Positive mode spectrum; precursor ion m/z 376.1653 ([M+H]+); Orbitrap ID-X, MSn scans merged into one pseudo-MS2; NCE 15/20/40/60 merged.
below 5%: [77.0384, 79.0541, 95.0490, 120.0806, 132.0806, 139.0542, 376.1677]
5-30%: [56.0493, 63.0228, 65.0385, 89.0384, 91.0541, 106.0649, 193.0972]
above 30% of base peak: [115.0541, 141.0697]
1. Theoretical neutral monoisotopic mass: 375.1583
2. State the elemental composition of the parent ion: C22H22N3O3+
3. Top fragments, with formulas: 193.0972 C10H13N2O2+, 141.0697 C11H9+, 132.0806 C9H10N+, 115.0541 C9H7+, 106.0649 C7H8N+, 91.0541 C7H7+, 89.0384 C7H5+, 56.0493 C3H6N+
4. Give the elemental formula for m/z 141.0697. C11H9+
5. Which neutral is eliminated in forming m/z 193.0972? C12H9NO
6. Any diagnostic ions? 91.0541 = benzyl/tropylium
7. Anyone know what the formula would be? C22H21N3O3
8. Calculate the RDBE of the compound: 14
9. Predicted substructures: urea; carbamate; benzene ring
10. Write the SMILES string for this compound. O=C(NCc1cccc2ccccc12)NCC1CN(c2ccccc2)C(=O)O1
